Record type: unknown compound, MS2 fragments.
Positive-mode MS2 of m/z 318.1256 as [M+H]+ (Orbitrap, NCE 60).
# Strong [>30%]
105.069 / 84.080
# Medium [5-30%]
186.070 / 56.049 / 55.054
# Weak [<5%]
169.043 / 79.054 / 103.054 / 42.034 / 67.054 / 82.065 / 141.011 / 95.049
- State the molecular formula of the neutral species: C16H19N3O2S
- Tentative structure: Cc1cccc(CC(=O)N2CCC(Oc3nncs3)CC2)c1
